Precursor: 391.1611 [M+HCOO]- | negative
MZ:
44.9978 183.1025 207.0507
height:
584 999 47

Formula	C16H26O8
Precursor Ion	C17H27O10-
Fragments	207.0507 C7H11O7-, 183.1025 C10H15O3-, 44.9978 CHO2-
Np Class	Terpenoids; Monoterpenoids
Name	[(2S,3R,4S,5S,6R)-3,4,5-trihydroxy-6-(hydroxymethyl)oxan-2-yl] (2E,6E)-8-hydroxy-2,6-dimethylocta-2,6-dienoate
Smiles	CC(=CCO)CCC=C(C)C(=O)OC1OC(CO)C(O)C(O)C1O
Reported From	Radermachera sinica, Penstemon virens
Instrument	Orbitrap ID-X
Collision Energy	NCE 20%
